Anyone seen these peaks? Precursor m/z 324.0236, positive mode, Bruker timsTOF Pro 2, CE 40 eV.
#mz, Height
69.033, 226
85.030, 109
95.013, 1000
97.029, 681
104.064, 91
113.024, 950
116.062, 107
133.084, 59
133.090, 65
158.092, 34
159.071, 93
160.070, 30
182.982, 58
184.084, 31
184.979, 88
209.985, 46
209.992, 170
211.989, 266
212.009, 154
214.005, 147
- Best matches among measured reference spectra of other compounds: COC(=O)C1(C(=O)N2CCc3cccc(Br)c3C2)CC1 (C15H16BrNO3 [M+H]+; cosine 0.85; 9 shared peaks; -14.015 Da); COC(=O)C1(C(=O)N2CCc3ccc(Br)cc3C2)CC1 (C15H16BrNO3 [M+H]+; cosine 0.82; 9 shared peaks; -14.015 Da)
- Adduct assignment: [M+H]+
- Neutral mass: 323.0157
- Formula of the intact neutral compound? C14H14BrNO3
- Elemental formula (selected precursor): C14H15BrNO3+
- Annotated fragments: 212.009 C9H11BrN+, 209.992 C9H9BrN+, 116.062 C9H8+, 113.024 C5H5O3+, 97.029 C5H5O2+, 95.013 C5H3O2+, 85.030 C4H5O2+, 69.033 C4H5O+
- How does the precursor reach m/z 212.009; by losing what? C5H4O3
- Which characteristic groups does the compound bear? carboxylic acid, amide, benzene ring, aryl bromide
- SMILES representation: O=C(O)C1(C(=O)N2CCc3c(Br)cccc3C2)CC1
